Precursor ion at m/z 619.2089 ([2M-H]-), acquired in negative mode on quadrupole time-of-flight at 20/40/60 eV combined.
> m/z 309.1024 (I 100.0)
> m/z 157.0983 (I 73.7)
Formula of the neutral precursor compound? C15H19ClN2O3
Please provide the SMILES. C1CC(C)(NCC(=O)O)CN1C(=O)Cc1cccc(Cl)c1
